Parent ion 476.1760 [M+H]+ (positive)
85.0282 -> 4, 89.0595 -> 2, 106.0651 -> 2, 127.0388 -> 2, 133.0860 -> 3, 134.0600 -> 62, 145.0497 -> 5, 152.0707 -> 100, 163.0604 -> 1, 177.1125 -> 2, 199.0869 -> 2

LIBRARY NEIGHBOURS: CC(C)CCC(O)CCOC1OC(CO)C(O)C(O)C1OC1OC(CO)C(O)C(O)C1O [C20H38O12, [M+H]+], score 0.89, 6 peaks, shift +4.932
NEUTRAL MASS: 475.1690
FORMULA: C20H29NO12
FRAGMENTS: 152.0707 C8H10NO2+; 145.0497 C6H9O4+; 134.0600 C8H8NO+
RDBE: 7
GROUPS: amide, alcohol, glycoside, benzene ring
SMILES: NC(=O)C(OC1OC(COC2OC(CO)C(O)C(O)C2O)C(O)C(O)C1O)c1ccccc1
INSTRUMENT: Orbitrap ID-X
COLLISION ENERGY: NCE 20%
